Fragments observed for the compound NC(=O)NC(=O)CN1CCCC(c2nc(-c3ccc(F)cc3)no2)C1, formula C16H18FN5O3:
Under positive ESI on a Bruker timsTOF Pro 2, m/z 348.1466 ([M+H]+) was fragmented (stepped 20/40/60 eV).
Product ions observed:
95.030 = 7 [C6H4F+] / 96.082 = 11 [C6H10N+] / 122.041 = 3 / 124.077 = 23 / 139.088 = 9 / 149.052 = 63 [C8H6FN2+] / 152.072 = 4 / 163.031 = 3 [C8H4FN2O+] / 167.082 = 23 / 195.077 = 3 / 217.078 = 5 [C12H10FN2O+] / 260.120 = 63 [C14H15FN3O+] / 305.142 = 16 [C15H18FN4O2+] / 331.121 = 100 [C16H16FN4O3+] / 348.147 = 10 [C16H19FN5O3+]
